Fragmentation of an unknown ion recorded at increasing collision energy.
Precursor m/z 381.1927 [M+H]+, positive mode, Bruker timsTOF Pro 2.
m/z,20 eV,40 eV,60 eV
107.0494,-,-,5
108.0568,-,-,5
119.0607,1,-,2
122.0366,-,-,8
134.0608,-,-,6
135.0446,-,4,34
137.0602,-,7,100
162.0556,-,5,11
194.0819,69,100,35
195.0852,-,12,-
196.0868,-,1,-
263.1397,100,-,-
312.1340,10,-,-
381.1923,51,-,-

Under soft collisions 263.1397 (C14H19N2O3+) leads; under hard collisions 137.0602 (C8H9O2+) leads.
Fragments: 263.1397 C14H19N2O3+, 194.0819 C10H12NO3+, 162.0556 C9H8NO2+, 137.0602 C8H9O2+, 135.0446 C8H7O2+
Formula: C21H24N4O3
Name: 2-(5-{[2-(1H-1,3-benzodiazol-2-yl)pyrrolidin-1-yl]methyl}-2-methoxyphenoxy)acetamide
Smiles: COc1ccc(CN2CCCC2c2nc3ccccc3[nH]2)cc1OCC(N)=O
